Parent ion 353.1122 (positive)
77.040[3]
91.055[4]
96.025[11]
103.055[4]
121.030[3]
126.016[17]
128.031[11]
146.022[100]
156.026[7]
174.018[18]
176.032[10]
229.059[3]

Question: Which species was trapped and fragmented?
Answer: [M+H]+
Question: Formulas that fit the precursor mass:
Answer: C9H17ClF4N6O2 (+3.3 ppm), C11H18ClFN6O4 (-3.7 ppm), C17H15F3N2O3 (+4.1 ppm), C9H23ClFN4O5P (-8.3 ppm); 107 CHNOPSFCl formulas within 10 ppm
Question: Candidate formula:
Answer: C17H15F3N2O3
Question: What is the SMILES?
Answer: CN(CC1COc2ccccc2O1)C(=O)c1ccc(C(F)(F)F)nc1
Question: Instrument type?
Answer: Bruker timsTOF Pro 2
Question: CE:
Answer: 60 eV
